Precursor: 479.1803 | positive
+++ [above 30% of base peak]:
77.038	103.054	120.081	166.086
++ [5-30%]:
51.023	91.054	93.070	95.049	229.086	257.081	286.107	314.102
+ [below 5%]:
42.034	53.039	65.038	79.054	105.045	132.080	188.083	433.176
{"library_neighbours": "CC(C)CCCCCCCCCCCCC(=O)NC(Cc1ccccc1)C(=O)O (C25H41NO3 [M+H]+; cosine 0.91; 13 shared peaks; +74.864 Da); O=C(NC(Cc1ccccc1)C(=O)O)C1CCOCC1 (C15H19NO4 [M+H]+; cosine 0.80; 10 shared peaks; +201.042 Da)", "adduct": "[M+H]+", "neutral_mass": "478.1740", "candidate_formulas": "C26H26N2O7 (-2.0 ppm), C19H31F5N2O2S2 (-3.5 ppm), C29H28ClFO3 (+4.0 ppm), C25H24F2N6S (-4.4 ppm), C27H22N6O3 (-4.8 ppm); 161 CHNOPSFCl formulas within 5 ppm", "formula": "C26H26N2O7", "precursor_ion": "C26H27N2O7+", "fragments": "314.102 C17H16NO5+, 286.107 C16H16NO4+, 229.086 C14H13O3+, 166.086 C9H12NO2+, 120.081 C8H10N+, 103.054 C8H7+, 91.054 C7H7+, 77.038 C6H5+", "diagnostic_ions": "120.081 = phenylalanine immonium, 91.054 = benzyl/tropylium, 77.038 = phenyl", "rdbe": "15", "smiles": "O=C(COc1ccc2c3c(c(=O)oc2c1)CCCC3)NCC(=O)NC(Cc1ccccc1)C(=O)O", "name": "EiM07-17378", "instrument": "Orbitrap ID-X, MSn scans merged into one pseudo-MS2", "collision_energy": "stepped or merged NCE 20/30/40/60"}
